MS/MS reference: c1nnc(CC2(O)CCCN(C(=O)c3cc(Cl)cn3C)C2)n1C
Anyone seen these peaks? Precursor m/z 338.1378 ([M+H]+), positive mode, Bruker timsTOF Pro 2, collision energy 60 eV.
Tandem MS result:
Short (0-5%): m/z 72.9843 / 110.0716 / 111.0796 / 134.0717 / 148.0875 / 223.1191
Medium (5-30%): m/z 78.0343 / 87.0001 / 96.0814 / 98.0717
Tall (30-100%): m/z 114.0109 / 142.0056
